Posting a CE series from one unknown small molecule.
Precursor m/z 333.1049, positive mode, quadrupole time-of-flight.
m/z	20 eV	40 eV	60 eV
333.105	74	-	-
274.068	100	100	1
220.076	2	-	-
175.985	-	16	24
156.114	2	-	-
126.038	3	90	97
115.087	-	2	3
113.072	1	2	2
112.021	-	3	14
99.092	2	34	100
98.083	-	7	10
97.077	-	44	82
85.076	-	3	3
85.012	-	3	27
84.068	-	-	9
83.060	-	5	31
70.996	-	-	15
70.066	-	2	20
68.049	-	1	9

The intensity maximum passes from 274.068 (C10H16N3O2S2+) at low energy to 99.092 (C5H11N2+) at high energy.
Question: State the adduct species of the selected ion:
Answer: [M+H]+
Question: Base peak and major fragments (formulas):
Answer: 274.068 C10H16N3O2S2+, 175.985 C5H6NO2S2+, 112.021 C5H6NS+, 99.092 C5H11N2+, 97.077 C5H9N2+, 83.060 C4H7N2+, 70.066 C4H8N+
Question: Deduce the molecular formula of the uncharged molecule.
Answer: C12H20N4O3S2
Question: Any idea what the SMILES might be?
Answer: O=C(CN1CCN(S(=O)(=O)c2sc(C)nc2C)CC1)NC
